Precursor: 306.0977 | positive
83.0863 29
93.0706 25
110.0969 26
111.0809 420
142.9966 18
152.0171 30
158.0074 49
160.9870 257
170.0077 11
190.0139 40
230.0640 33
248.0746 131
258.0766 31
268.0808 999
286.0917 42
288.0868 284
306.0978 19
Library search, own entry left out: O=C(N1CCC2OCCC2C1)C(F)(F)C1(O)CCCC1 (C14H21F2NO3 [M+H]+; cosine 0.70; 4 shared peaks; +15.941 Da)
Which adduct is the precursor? [M+H]+
What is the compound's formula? C13H17F2NO3S
Total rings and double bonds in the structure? 5
Which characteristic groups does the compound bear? amide, alcohol, thiophene
Candidate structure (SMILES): O=C(NCCC1(O)CCCOC1)c1ccsc1C(F)F
Instrument: Bruker timsTOF Pro 2
Which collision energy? 20 eV
CCS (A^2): 165.0
